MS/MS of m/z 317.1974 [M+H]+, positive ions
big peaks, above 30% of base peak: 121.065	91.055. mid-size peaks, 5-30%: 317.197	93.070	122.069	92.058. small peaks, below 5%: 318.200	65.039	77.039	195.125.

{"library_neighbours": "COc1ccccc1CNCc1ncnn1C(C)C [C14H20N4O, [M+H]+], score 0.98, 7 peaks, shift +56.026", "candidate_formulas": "C17H24N4O2 (+0.6 ppm), C15H29N2O3P (-4.6 ppm), C16H29ClN2O2 (-5.2 ppm); 19 CHNOPSFCl formulas within 10 ppm", "formula": "C17H24N4O2", "smiles": "COc1ccccc1CN1CCCC(c2nc(N(C)C)no2)C1", "instrument": "Bruker timsTOF Pro 2", "collision_energy": "stepped 20/40/60 eV", "ccs": "180.6"}
